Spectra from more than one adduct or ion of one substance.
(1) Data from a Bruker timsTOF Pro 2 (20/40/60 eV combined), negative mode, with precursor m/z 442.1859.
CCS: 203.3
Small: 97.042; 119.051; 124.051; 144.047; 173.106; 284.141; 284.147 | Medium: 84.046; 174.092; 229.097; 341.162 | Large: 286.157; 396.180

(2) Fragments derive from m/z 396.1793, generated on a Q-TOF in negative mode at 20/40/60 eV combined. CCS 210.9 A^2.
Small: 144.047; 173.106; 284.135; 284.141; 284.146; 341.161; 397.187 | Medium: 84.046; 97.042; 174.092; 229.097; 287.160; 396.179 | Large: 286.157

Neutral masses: 397.1877 from 442.1859 as [M+HCOO]-, 397.1866 from 396.1793 as [M-H]-.
formula: C19H23N7O3
fragments: from the [M+HCOO]- precursor, 396.180 C19H22N7O3-; 286.157 C16H20N3O2-; 229.097 C13H13N2O2-; 174.092 C11H12NO-; 84.046 C4H6NO-
smiles: c1cc(C(=O)N2CCN(C(=O)Cn3cnnn3)CC2)ccc1CN1CCCC1=O
